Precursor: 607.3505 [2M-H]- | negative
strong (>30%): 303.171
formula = C17H24N2O3
precursor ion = C34H47N4O6-
fragments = 303.171 C17H23N2O3-
instrument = Bruker timsTOF Pro 2
collision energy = 20 eV
ccs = 247.6
